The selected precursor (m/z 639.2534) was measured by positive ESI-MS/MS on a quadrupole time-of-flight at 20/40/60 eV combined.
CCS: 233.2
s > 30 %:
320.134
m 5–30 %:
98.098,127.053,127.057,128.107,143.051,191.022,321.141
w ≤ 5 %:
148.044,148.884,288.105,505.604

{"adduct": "[2M+H]+", "formula": "C17H21NO3S", "precursor_ion": "C34H43N2O6S2+", "smiles": "COCC1CCCN(S(=O)(=O)c2cccc3ccccc23)C1"}
